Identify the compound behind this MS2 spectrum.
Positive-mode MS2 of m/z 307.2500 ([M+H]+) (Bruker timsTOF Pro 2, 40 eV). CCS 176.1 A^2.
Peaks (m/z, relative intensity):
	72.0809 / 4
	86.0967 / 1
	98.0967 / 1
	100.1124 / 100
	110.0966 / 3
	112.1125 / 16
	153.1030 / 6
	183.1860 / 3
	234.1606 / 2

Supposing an [M+H]+ ion, M works out to 307.2500 - 1.0073 = 306.2427 Da.
The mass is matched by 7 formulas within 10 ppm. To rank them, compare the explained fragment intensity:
C17H30N4O +2.5 ppm, 100%
C14H31FN4O2 -1.2 ppm, 92%
C10H27FN10 +7.5 ppm, 92%
Alternative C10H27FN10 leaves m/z 153.1030 unexplained; C17H30N4O annotates it as C8H13N2O+.
The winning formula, C17H30N4O, shows a +2.5 ppm deviation and RDBE 5.
Subformula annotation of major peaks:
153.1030 C8H13N2O+, loss of C9H18N2
112.1125 C7H14N+, loss of C10H17N3O
100.1124 C6H14N+, loss of C11H17N3O
72.0809 C4H10N+, loss of C13H21N3O
Structural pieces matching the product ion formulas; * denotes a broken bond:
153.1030 *CC(*)c1nnc(C2CCC2)o1
112.1125 *CCN1CCCCC1*
100.1124 *CCN(CC)CC
72.0809 *N(CC)CC
Correct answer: C(CN(CC)CC)N1CCCCC1c1nnc(C2CCC2)o1 with formula C17H30N4O
